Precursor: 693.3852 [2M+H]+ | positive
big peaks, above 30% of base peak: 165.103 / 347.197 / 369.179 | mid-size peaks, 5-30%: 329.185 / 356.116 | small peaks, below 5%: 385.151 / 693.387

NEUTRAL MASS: 346.1893
FORMULA: C19H26N2O4
FRAGMENTS: 347.197 C19H27N2O4+; 329.185 C19H25N2O3+; 165.103 C9H13N2O+
SMILES: c1c(NC(=O)CC2(C(=O)O)CCCCCC2)ccc(C)c1NC(C)=O
INSTRUMENT: Bruker timsTOF Pro 2
COLLISION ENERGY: 20 eV
CCS: 259.9
